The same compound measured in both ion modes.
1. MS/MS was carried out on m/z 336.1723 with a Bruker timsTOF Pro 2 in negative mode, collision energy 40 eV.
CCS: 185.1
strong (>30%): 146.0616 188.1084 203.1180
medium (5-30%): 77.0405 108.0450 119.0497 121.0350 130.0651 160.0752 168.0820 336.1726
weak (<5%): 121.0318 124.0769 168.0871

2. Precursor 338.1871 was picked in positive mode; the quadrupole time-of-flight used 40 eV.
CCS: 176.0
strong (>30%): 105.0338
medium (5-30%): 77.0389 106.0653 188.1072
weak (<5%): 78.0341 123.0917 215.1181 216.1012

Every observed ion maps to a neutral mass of 337.1796 from 336.1723 as [M-H]-, 337.1798 from 338.1871 as [M+H]+.
- Elemental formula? C20H23N3O2
- Interpreted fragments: from the [M+H]+ precursor, 216.1012 C13H14NO2+; 188.1072 C12H14NO+; 106.0653 C7H8N+; 105.0338 C7H5O+; 77.0389 C6H5+
- Elucidated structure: c1ncccc1C(C)NC(=O)C1CCCN(C(=O)c2ccccc2)C1
